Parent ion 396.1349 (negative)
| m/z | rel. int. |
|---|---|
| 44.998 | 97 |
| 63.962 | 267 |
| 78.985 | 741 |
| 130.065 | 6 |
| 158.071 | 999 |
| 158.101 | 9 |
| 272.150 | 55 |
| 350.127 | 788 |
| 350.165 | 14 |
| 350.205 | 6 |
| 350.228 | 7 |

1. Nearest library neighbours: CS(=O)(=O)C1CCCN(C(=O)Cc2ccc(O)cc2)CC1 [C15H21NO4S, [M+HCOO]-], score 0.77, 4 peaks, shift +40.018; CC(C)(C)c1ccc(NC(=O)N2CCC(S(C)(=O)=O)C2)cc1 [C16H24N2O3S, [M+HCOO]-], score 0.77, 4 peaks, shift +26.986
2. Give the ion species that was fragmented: [M+HCOO]-
3. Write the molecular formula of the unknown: C15H21N5O3S
4. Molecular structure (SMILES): Cc1cc(-c2ccncc2)nn1CCNC(=O)CN(C)S(C)(=O)=O
5. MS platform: Orbitrap ID-X
6. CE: stepped or merged NCE 15/20/60
